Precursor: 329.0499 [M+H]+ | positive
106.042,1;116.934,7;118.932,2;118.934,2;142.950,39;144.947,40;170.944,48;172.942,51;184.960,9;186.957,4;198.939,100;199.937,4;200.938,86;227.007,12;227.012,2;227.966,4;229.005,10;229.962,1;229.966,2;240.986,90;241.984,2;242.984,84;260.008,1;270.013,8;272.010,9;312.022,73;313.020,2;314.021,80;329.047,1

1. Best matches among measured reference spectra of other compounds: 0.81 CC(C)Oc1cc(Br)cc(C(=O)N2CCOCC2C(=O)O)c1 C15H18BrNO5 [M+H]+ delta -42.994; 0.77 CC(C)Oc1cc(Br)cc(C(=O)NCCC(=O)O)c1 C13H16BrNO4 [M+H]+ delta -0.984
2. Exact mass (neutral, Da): 328.0423
3. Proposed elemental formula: C13H17BrN2O3
4. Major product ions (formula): 312.022 C13H15BrNO3+, 270.013 C11H13BrNO2+, 240.986 C10H10BrO2+, 227.966 C8H7BrNO2+, 198.939 C7H4BrO2+, 184.960 C7H6BrO+, 170.944 C6H4BrO+, 142.950 C5H4Br+
5. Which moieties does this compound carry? amide; benzene ring; aryl bromide
6. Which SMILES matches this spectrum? CC(C)Oc1cc(Br)cc(C(=O)NCCC(N)=O)c1
7. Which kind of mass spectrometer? Bruker timsTOF Pro 2
8. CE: 20/40/60 eV combined
9. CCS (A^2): 175.9
